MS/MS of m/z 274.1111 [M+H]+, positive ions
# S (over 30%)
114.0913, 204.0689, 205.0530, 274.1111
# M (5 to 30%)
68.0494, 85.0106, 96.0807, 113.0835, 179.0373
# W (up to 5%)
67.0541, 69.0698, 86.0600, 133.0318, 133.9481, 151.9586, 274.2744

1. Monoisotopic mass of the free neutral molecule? 273.1035
2. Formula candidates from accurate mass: C12H19NO4S (+1.3 ppm), C10H21F2NOS2 (+2.1 ppm), C13H12FN5O (+4.5 ppm); 12 CHNOPSFCl formulas within 5 ppm
3. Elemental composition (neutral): C12H19NO4S
4. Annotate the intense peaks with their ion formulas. 205.0530 C8H13O4S+; 204.0689 C8H14NO3S+; 114.0913 C6H12NO+
5. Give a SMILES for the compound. C1CCC(C(=O)N2CCOCC23CC3)S(=O)(=O)C1
6. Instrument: Orbitrap ID-X
7. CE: NCE 30
